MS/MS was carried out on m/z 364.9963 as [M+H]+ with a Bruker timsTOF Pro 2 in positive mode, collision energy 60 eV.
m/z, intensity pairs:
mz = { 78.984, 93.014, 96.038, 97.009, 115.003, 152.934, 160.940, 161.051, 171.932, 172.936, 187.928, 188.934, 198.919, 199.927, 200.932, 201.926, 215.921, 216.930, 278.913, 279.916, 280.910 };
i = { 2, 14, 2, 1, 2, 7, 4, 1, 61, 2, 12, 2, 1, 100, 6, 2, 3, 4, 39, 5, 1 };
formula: C12H14BrFN2O3S
groups: amide; sulfone; primary amine; benzene ring; pyrrolidine; aryl fluoride; aryl bromide
smiles: CS(=O)(=O)c1cc(Br)cc(C(=O)N2CCC(N)C2)c1F
